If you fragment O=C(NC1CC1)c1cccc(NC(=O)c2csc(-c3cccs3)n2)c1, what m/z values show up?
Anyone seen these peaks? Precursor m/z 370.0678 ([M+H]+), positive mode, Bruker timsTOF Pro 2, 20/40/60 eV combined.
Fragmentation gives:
122.006 28
126.968 10
148.022 7
165.979 10 C7H4NS2+
176.017 7
193.974 47 C8H4NOS2+
252.036 10
253.042 6
283.001 11 C14H7N2OS2+
285.013 10
313.011 100 C15H9N2O2S2+
315.007 11
